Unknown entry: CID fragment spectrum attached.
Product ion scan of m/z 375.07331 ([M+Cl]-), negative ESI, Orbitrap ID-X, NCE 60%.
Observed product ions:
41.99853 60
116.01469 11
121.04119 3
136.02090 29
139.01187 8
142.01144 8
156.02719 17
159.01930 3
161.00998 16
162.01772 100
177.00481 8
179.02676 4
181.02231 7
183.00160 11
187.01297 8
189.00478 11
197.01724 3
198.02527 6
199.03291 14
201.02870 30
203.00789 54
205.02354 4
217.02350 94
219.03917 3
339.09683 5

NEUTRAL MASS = 340.1035
FRAGMENTS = 162.01772 C6H3F3NO-, 156.02719 C7H4F2NO-, 142.01144 C6H2F2NO-, 139.01187 C6HF2N2-, 41.99853 CNO-
FORMULA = C16H15F3N2O3
RDBE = 9
GROUPS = amide; alcohol; benzene ring; pyridine; trifluoromethyl
SMILES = [nH]1cc(C(=O)NCC(C)(O)c2ccccc2)cc(C(F)(F)F)c1=O
